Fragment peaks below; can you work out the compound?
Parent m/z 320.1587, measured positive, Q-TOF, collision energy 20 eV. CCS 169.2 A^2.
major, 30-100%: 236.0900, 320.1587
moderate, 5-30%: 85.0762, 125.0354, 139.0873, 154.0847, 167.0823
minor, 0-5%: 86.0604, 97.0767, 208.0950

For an [M+H]+ ion, the uncharged species has mass 320.1587 - 1.0073 = 319.1514 Da.
Mass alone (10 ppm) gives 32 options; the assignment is C14H20F3N3O2, error +2.1 ppm, RDBE 5.
Formulas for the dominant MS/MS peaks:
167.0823 C8H11N2O2+, loss of C6H10F3N
154.0847 C6H11F3N+, loss of C8H10N2O2
125.0354 C5H5N2O2+, loss of C9H16F3N
85.0762 C4H9N2+, loss of C10H12F3NO2
Note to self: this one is CCCc1noc(CCC(=O)N2CCCC(C(F)(F)F)C2)n1, C14H20F3N3O2.
